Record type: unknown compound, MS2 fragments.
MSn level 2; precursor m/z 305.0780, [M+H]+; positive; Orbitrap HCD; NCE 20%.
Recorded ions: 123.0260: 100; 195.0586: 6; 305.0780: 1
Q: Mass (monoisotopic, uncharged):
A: 304.0704
Q: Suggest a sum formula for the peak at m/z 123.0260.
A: C7H7S+
Q: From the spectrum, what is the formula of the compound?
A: C15H16N2OS2
Q: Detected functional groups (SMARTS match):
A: amide; thioether; pyridine; thiophene
Q: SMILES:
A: O=C(c1ccccn1)N1CCSC(c2cccs2)CC1
